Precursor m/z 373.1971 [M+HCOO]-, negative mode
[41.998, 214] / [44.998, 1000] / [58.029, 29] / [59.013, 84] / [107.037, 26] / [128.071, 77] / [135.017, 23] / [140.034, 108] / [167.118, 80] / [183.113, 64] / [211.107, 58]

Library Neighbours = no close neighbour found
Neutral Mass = 328.1998
Candidate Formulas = C10H29N6O4P (+0.3 ppm), C16H28N2O5 (-2.8 ppm), C22H26F2 (-4.1 ppm); 14 CHNOPSFCl formulas within 5 ppm
Formula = C16H28N2O5
Precursor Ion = C17H29N2O7-
Smiles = CCCC(NC(=O)OC(C)(C)C)C(OC(C)=O)C(=O)NC1CC1
Instrument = Orbitrap ID-X
Collision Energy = NCE 60%
